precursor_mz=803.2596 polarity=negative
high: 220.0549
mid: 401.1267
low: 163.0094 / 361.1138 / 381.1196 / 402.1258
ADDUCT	[2M-H]-
FORMULA	C17H21F3N4O2S
FRAGMENTS	220.0549 C10H10N3OS-
GROUPS	methoxy; urea; benzene ring; trifluoromethyl
SMILES	COc1cccc(Cc2nnc(NC(=O)NC(C(C)(C)C)C(F)(F)F)s2)c1
INSTRUMENT	Bruker timsTOF Pro 2
COLLISION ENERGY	60 eV
CCS	283.8
